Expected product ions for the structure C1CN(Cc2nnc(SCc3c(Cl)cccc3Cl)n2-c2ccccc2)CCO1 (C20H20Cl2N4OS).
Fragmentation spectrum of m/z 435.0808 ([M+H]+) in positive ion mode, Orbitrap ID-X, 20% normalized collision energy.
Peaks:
> 30 % at m/z 100.075 [C5H10NO+] / 348.012 [C16H12Cl2N3S+] / 435.080 [C20H21Cl2N4OS+].
5–30 % at m/z 313.043.
≤ 5 % at m/z 158.976 [C7H5Cl2+] / 336.012 [C15H12Cl2N3S+].
